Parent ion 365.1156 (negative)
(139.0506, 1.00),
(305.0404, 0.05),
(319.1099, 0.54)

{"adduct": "[M+HCOO]-", "neutral_mass": "320.1172", "formula": "C16H17FN2O4", "precursor_ion": "C17H18FN2O6-", "fragments": "319.1099 C16H16FN2O4-, 139.0506 C6H7N2O2-", "neutral_losses": "CH2O2 (formic acid from the adduct) to 319.1099", "class": "Benzene and substituted derivatives / Halobenzenes", "groups": "ester, alcohol, methoxy, benzene ring, pyrazole, aryl fluoride", "smiles": "COC(=O)C1C(c2cccc(F)c2)c2c([nH][nH]c2=O)CC1(C)O", "name": "methyl 4-(3-fluorophenyl)-3,6-dihydroxy-6-methyl-4,5,6,7-tetrahydro-1H-indazole-5-carboxylate", "instrument": "Orbitrap ID-X", "collision_energy": "20% (normalized)"}
